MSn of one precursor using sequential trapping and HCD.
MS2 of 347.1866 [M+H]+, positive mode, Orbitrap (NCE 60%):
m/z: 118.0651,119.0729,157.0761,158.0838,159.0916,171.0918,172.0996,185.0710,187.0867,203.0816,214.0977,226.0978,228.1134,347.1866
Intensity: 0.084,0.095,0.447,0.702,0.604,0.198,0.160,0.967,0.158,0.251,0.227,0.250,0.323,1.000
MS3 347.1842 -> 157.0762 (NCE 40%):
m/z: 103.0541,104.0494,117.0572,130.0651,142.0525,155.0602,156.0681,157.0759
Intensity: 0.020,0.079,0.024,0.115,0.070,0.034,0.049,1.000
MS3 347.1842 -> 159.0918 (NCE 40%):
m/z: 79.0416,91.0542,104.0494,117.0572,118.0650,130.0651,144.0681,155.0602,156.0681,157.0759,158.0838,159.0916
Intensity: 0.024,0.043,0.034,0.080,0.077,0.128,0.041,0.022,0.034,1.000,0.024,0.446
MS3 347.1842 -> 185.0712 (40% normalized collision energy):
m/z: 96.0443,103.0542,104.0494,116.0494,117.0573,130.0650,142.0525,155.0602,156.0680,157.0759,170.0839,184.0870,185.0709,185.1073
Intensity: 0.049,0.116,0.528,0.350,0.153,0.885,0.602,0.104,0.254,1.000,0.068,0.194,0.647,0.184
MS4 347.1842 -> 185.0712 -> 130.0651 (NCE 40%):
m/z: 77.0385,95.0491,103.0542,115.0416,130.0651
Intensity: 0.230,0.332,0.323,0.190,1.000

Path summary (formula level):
C21H23N4O+ -(C11H14N2O)-> C10H9N2+
C21H23N4O+ -(C11H12N2O)-> C10H11N2+
C21H23N4O+ -(C10H14N2)-> C11H9N2O+ -(C2HNO)-> C9H8N+
State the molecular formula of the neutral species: C21H22N4O
SMILES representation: Cn1cc(-c2ccncc2)cc1C(=O)N1CCN(c2ccccc2)CC1
